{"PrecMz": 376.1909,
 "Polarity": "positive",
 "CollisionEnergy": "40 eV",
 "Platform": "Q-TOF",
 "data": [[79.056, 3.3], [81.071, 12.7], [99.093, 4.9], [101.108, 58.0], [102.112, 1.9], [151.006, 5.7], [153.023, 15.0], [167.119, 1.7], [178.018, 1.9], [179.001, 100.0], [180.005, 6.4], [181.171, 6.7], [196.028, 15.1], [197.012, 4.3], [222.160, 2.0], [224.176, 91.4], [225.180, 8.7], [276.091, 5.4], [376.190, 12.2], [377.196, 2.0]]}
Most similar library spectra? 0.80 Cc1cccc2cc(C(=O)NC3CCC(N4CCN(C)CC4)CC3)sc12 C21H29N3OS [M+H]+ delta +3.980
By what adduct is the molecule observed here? [M+H]+
Possible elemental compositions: C17H31ClN3O2P (-1.6 ppm), C19H26ClN5O (+2.8 ppm), C19H31F2NS2 (-7.9 ppm); 65 CHNOPSFCl formulas within 10 ppm
Best-fit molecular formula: C19H26ClN5O
Formula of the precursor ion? C19H27ClN5O+
2D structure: CN1CCN(C2CCC(NC(=O)c3ncc4cc(Cl)ccn34)CC2)CC1
Which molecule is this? 7-chloro-N-[(1s,4s)-4-(4-methylpiperazin-1-yl)cyclohexyl]imidazo[1,5-a]pyridine-3-carboxamide
